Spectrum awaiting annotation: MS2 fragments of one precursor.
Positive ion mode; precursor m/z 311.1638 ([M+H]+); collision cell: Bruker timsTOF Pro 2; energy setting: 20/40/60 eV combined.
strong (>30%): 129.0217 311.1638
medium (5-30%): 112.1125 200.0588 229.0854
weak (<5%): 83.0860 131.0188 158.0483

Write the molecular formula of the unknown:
C15H23ClN4O
In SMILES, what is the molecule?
C1C(C(=O)NCc2nn(C)cc2Cl)CN1C1CCCCC1
